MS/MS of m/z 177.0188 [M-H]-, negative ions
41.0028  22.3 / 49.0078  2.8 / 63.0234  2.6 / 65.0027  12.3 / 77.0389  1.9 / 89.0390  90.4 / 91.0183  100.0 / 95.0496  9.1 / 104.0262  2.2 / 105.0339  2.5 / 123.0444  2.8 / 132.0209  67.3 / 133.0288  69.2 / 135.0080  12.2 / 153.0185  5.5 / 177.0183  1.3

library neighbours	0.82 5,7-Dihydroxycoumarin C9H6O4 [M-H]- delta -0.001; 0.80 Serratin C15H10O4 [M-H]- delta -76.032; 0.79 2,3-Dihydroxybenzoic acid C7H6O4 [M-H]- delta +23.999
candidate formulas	C7H8F2OS (-1.8 ppm), C4H7ClN4O2 (+1.8 ppm), C9H6O4 (-3.0 ppm), C10H7FS (+4.6 ppm)
formula	C9H6O4
precursor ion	C9H5O4-
fragments	133.0288 C8H5O2-; 132.0209 C8H4O2-
class	Coumarins and derivatives
name	4,7-Dihydroxycoumarin
smiles	O=c1cc(O)c2ccc(O)cc2o1
instrument	Orbitrap ID-X
collision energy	NCE 60%
